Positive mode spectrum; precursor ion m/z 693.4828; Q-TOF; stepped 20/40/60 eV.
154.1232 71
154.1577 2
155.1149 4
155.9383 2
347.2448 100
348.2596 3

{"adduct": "[2M+H]+", "neutral_mass": "346.2369", "formula": "C19H30N4O2", "fragments": "347.2448 C19H31N4O2+; 154.1232 C9H16NO+", "smiles": "O=C(C1COCCN1C1CCCC1)N1CCC(Cn2cccn2)CC1", "name": "4-cyclopentyl-3-{4-[(1H-pyrazol-1-yl)methyl]piperidine-1-carbonyl}morpholine"}
